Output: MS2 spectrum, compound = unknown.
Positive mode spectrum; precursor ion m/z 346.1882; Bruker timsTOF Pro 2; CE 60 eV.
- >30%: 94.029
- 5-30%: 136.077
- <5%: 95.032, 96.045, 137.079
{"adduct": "[M+H]+", "formula": "C17H23N5O3", "smiles": "CC(=O)NC1(c2nc(C)no2)CCN(C(=O)c2cccn2C(C)C)C1"}
